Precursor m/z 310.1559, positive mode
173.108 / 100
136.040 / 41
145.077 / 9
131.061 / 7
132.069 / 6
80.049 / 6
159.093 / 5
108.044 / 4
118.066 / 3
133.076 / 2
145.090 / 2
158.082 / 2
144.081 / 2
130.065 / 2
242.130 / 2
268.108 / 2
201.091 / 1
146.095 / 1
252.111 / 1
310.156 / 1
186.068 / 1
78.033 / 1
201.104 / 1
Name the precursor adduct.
[M+H]+
What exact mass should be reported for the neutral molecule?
309.1477
Candidate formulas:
C18H19N3O2 (+2.9 ppm), C12H21F2N3O4 (-4.5 ppm), C14H25ClFNO3 (-6.7 ppm), C12H24ClN3O4 (+10.0 ppm); 26 CHNOPSFCl formulas within 10 ppm
Which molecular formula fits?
C18H19N3O2
Candidate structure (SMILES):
C1CC1c1nc(C(=O)N2CCN(C3CC3)c3ccccc32)co1
MS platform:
Bruker timsTOF Pro 2
Collision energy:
40 eV
Collision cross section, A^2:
173.4
